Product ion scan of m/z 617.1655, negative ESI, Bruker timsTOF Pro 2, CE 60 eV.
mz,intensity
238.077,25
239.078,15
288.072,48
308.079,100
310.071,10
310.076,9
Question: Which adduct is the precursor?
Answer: [2M-H]-
Question: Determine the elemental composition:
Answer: C12H15ClF3N3O
Question: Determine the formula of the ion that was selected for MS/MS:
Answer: C24H29Cl2F6N6O2-
Question: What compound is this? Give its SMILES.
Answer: CN1CC(NC(=O)c2cc(Cl)c[nH]2)CCC1C(F)(F)F
